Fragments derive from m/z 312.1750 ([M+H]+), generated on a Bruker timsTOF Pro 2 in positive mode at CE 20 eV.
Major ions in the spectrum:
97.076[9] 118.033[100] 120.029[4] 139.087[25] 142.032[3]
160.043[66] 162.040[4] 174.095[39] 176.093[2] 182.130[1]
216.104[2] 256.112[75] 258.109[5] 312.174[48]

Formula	C15H25N3O2S
Smiles	Cc1n[nH]c(C)c1C1COCCN1C(=O)CSC(C)(C)C
